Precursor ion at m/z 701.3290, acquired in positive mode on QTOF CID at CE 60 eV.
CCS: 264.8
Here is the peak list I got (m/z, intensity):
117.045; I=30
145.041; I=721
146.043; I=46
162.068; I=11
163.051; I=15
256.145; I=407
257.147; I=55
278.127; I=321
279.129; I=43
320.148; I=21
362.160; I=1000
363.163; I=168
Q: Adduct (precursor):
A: [2M+Na]+
Q: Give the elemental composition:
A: C18H21N5O2
Q: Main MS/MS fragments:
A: 362.160 C18H21N5NaO2+; 278.127 C15H17N3NaO+; 256.145 C15H18N3O+; 145.041 C8H5N2O+; 117.045 C7H5N2+
Q: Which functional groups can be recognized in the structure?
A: amide, pyrimidine
Q: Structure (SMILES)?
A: Cc1nc(C2(NC(=O)c3cc4cccn4cn3)CCCCCC2)no1
